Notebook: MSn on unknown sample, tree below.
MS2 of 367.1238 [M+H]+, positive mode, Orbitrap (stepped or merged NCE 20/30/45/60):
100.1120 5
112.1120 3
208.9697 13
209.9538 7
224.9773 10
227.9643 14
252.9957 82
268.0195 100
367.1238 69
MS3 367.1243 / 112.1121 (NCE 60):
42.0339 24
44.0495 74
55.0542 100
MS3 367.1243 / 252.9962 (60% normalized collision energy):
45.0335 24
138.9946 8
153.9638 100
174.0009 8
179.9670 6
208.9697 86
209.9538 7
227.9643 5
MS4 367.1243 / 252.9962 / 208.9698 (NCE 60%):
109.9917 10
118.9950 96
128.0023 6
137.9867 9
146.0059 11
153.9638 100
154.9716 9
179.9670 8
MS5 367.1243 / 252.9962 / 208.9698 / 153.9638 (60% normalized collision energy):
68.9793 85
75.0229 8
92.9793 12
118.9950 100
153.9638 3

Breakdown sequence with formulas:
C18H24ClN2O2S+, minus C11H10ClNO2S gives C7H14N+
C18H24ClN2O2S+, minus C7H16N gives C11H8ClNO2S+, minus C2H4O gives C9H4ClNOS+, minus C2HNO gives C7H3ClS+
Formula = C18H23ClN2O2S
Smiles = COc1c(C(=O)NCCN2CCCCC2C)sc2cc(Cl)ccc12
